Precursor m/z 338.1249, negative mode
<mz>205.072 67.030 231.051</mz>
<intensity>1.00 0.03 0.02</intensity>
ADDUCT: [M-H]-
FORMULA: C17H17N5O3
PRECURSOR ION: C17H16N5O3-
GROUPS: amide; urea; benzene ring; furan; pyrazole
SMILES: Cc1ccc(NC(=O)NNC(=O)c2ccc(Cn3cccn3)o2)cc1
NAME: N-(4-methylphenyl)-2-[5-(1H-pyrazol-1-ylmethyl)-2-furoyl]hydrazinecarboxamide
INSTRUMENT: Orbitrap ID-X
COLLISION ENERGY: 20% (normalized)
